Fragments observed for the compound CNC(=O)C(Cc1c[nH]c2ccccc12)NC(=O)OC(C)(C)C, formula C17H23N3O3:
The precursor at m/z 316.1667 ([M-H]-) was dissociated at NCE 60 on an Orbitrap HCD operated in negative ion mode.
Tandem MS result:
<peaks>
- 116.0495 / 0.05 = C8H6N-
- 113.0346 / 0.92 = C4H5N2O2-
- 112.0268 / 0.03 = C4H4N2O2-
- 85.0398 / 0.14 = C3H5N2O-
- 44.0135 / 0.03 = CH2NO-
- 41.9979 / 1.00 = CNO-
</peaks>
